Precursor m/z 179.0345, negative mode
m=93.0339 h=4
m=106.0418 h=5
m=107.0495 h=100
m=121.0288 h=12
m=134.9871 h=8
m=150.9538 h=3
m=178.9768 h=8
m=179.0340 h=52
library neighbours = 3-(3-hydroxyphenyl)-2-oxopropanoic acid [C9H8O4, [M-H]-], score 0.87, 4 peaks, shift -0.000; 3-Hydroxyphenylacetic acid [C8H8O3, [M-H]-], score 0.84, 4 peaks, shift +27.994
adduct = [M-H]-
formula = C9H8O4
fragments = 107.0495 C7H7O-; 106.0418 C7H6O-; 93.0339 C6H5O-
class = Benzenoids > Benzene and substituted derivatives
np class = Shikimates and Phenylpropanoids / Phenylpropanoids (C6-C3) / Cinnamic acids and derivatives
groups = carboxylic acid; phenol; benzene ring
name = 2-Hydroxy-3-(4-hydroxy-phenyl)-propenoic acid
smiles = O=C(O)C(O)=Cc1ccc(O)cc1
instrument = Orbitrap ID-X
collision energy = 15% (normalized)
